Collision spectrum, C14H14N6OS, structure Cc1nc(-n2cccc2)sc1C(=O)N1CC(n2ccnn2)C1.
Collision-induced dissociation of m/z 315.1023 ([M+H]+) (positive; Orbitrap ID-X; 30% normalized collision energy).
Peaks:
> 30 %: [191.0272 [C9H7N2OS+]]
5–30 %: [163.0324 [C8H7N2S+], 164.0402 [C8H8N2S+], 192.0716, 232.0540 [C11H10N3OS+]]
≤ 5 %: [56.0494 [C3H6N+], 67.0415 [C4H5N+], 110.0058 [C5H4NS+], 189.0480, 190.0194, 246.0697 [C12H12N3OS+], 315.1005]
